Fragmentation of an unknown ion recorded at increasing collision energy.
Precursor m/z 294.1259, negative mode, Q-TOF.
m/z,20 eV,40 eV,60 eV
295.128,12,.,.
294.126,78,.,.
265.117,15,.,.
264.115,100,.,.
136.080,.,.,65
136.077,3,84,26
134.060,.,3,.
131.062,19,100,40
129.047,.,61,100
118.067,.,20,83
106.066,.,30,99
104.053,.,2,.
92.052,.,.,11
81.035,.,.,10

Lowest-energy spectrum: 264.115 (C16H14N3O-) on top. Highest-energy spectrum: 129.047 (C8H5N2-) on top.
Which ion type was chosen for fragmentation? [M-H]-. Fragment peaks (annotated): 264.115 C16H14N3O-, 136.077 C8H10NO-, 131.062 C8H7N2-, 129.047 C8H5N2-, 118.067 C8H8N-, 106.066 C7H8N-, 92.052 C6H6N-. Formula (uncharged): C17H17N3O2. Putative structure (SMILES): O=C(Cc1c[nH]c2ncccc12)Nc1ccc(CCO)cc1. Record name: N-[4-(2-hydroxyethyl)phenyl]-2-{1H-pyrrolo[2,3-b]pyridin-3-yl}acetamide.
